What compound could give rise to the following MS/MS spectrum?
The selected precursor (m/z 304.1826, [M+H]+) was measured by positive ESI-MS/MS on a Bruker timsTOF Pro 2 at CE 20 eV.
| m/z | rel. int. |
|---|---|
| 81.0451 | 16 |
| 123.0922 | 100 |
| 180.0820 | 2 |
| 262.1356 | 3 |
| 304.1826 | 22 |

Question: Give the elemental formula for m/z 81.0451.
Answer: C4H5N2+
Question: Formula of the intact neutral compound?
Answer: C17H22FN3O
Question: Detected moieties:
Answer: alcohol; tertiary amine; benzene ring; pyrrolidine; pyrazole; aryl fluoride
Question: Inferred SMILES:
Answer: CC(C)n1nccc1CN1CC(O)CC1c1ccc(F)cc1
Question: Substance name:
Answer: 5-(4-fluorophenyl)-1-{[1-(propan-2-yl)-1H-pyrazol-5-yl]methyl}pyrrolidin-3-ol
